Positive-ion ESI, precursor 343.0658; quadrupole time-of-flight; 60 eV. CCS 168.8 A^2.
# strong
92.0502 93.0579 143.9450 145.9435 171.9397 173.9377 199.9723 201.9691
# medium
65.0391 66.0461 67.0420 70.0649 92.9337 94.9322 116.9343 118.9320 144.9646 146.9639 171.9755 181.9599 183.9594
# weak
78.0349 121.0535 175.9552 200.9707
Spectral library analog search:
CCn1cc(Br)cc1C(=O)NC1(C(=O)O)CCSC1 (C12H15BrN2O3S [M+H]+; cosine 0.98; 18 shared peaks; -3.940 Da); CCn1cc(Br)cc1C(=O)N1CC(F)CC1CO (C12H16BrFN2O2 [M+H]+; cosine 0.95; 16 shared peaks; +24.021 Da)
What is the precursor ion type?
[M+H]+
Which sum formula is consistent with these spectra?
C14H19BrN2O3
The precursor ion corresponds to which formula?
C14H20BrN2O3+
Assigned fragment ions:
199.9723 C7H7BrNO+, 171.9397 C5H3BrNO+, 143.9450 C4H3BrN+, 93.0579 C6H7N+, 92.0502 C6H6N+
rdbe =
6
Q: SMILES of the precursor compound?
CCn1cc(Br)cc1C(=O)N(CC(C)C(=O)O)C1CC1
